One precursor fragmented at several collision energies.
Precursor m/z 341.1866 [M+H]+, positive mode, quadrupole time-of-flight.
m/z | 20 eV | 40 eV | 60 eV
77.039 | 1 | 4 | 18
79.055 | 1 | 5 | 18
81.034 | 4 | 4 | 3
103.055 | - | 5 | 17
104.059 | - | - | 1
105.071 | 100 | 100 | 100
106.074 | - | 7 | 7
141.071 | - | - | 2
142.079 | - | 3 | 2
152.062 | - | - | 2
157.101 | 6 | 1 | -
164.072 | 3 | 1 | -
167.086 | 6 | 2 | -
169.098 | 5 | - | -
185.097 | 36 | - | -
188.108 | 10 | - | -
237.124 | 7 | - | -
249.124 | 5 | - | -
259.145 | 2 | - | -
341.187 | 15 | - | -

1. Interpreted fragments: 105.071 C8H9+, 103.055 C8H7+, 79.055 C6H7+, 77.039 C6H5+
2. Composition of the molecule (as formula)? C20H24N2O3
3. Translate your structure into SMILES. C(c1ccc(C)cc1)N1C(=O)CCC1C(=O)N(CC)Cc1ccoc1
